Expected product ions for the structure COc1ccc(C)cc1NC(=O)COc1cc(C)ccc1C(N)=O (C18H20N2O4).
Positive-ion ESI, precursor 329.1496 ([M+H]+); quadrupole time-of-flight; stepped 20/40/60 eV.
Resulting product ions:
Product m/z	312.1240	284.1286	165.0554	150.0918	148.0761	146.0604	137.0593	135.0676	135.0445	134.0604	121.0652	107.0494	93.0700	91.0545	79.0545	77.0388
Relative intensity	92.9	26.9	35.3	40.3	100.0	9.6	11.2	23.3	98.4	35.9	25.0	15.6	9.3	29.1	8.9	19.0
ann	C18H18NO4+	C17H18NO3+	C9H9O3+	C9H12NO+	C9H10NO+	C9H8NO+	C8H9O2+	C8H9NO+	C8H7O2+	C8H8NO+	C8H9O+	C7H7O+	C7H9+	C7H7+	C6H7+	C6H5+
